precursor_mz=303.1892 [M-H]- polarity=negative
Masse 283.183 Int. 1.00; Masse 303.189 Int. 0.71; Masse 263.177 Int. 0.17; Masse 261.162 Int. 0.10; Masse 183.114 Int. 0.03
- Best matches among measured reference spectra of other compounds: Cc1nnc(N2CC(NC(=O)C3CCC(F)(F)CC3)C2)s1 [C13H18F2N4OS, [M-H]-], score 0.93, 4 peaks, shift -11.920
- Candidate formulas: C15H26F2N2O2 (+0.8 ppm), C16H30FO2P (-0.9 ppm), C21H24N2 (+8.3 ppm), C11H22F2N8 (+9.6 ppm); 13 CHNOPSFCl formulas within 10 ppm
- From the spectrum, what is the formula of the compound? C15H26F2N2O2
- Assigned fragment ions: 283.183 C15H24FN2O2-, 263.177 C15H23N2O2-
- Losses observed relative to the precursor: FH (hydrogen fluoride) to 283.183
- Output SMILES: O=C(NC(CO)CN1CCCCC1)C1CCC(F)(F)CC1
- MS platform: Bruker timsTOF Pro 2
- Collision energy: 20 eV
- Collision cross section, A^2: 174.8
